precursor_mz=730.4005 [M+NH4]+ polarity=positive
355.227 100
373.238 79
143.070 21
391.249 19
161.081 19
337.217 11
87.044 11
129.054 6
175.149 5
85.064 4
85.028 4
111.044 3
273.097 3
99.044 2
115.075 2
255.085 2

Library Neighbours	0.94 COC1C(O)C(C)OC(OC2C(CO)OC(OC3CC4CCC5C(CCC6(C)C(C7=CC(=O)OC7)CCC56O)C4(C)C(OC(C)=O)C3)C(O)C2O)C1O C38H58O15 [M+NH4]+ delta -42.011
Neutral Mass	712.3670
Formula	C36H56O14
Fragments	391.249 C23H35O5+, 373.238 C23H33O4+, 355.227 C23H31O3+, 161.081 C7H13O4+, 143.070 C7H11O3+
Class	Steroid lactones
Smiles	C1CC(C2=CC(=O)OC2)C2(C)CCC3C(CCC4CC(OC5OC(C)C(OC6OC(CO)C(O)C(O)C6O)C(OC)C5O)CC(O)C43C)C12O
Name	Acobioside a
Reported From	Acokanthera oblongifolia
Instrument	Orbitrap ID-X
Collision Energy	NCE 20
